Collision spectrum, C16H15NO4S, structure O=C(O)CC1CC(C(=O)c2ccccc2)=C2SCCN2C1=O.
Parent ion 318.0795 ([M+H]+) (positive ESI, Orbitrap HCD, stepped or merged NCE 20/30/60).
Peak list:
mz & I(rel) \\
61.0107 & 0.16 \\
95.0493 & 0.13 \\
105.0335 & 1.00 \\
134.0964 & 0.13 \\
196.0426 & 0.57 \\
218.0640 & 0.08 \\
300.0692 & 0.30 \\
318.0790 & 0.45 \\
